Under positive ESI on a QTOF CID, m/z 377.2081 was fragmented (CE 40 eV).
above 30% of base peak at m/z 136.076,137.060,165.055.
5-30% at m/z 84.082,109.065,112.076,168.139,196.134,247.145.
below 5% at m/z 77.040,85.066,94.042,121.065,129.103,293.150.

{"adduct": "[M+H]+", "formula": "C20H28N2O5", "smiles": "COc1ccc(C(NC(=O)C2CCCN(C(=O)C(C)(C)C)C2)C(=O)O)cc1"}
